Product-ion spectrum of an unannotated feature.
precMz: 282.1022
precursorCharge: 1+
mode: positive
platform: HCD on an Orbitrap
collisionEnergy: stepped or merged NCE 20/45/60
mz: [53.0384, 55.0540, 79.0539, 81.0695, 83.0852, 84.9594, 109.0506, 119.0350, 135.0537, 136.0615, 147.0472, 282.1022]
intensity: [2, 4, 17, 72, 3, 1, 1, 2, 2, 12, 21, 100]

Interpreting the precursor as [M+H]+ gives M = 282.1022 - 1.0073, i.e. 281.0949 Da.
Accurate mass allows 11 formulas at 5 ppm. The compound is C11H15N5O2S (+1.0 ppm, 7 rings plus double bonds).
Which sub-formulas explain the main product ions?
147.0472 C6H11O2S+, loss of C5H5N5
136.0615 C5H6N5+, loss of C6H10O2S
81.0695 C6H9+, loss of C5H7N5O2S
79.0539 C6H7+, loss of C5H9N5O2S
55.0540 C4H7+, loss of C7H9N5O2S
The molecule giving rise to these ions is n1cc2c(NCC3CCS(=O)(=O)CC3)ncnc2[nH]1 (C11H15N5O2S).
